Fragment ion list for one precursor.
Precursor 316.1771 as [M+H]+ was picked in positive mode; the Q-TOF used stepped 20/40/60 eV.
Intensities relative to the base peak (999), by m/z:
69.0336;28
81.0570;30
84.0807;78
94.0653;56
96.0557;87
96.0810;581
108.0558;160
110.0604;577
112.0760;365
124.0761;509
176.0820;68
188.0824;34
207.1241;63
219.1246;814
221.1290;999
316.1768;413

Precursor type [M+H]+; M(neutral) = 316.1771 - 1.0073 = 315.1698 Da.
Mass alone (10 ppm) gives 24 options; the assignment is C16H21N5O2, error +0.9 ppm, RDBE 9.
How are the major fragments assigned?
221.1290 C12H17N2O2+, loss of C4H5N3
219.1246 C11H15N4O+, loss of C5H7NO
124.0761 C7H10NO+, loss of C9H12N4O
110.0604 C6H8NO+, loss of C10H14N4O
96.0810 C6H10N+, loss of C10H12N4O2
Cleaved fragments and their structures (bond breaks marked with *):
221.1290 *C(=O)C1CCN(Cc2nc(C)c(C)o2)CC1
219.1246 *CN1CCC(C(=O)Nc2ncccn2)CC1
124.0761 *CN1CCC(C(*)=O)CC1
110.0604 *Cc1nc(C)c(C)o1
With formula C16H21N5O2, the structure that explains the spectrum is Cc1nc(CN2CCC(C(=O)Nc3ncccn3)CC2)oc1C.
